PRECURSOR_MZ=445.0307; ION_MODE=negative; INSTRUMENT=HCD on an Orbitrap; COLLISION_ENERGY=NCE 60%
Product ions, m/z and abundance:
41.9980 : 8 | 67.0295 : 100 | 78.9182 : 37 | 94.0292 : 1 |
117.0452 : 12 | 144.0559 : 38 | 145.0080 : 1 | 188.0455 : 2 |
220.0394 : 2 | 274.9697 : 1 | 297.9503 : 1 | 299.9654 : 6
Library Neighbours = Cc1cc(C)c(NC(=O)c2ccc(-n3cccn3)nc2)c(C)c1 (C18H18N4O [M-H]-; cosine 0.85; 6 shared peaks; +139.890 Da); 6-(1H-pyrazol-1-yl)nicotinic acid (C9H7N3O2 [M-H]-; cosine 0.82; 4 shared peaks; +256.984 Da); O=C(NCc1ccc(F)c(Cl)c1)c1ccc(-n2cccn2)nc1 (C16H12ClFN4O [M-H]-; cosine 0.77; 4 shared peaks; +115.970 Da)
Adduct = [M-H]-
Formula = C22H15BrN4O2
Precursor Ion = C22H14BrN4O2-
Smiles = n1cccn1-c1ccc(C(=O)Nc2ccc(C(=O)c3ccc(Br)cc3)cc2)cn1
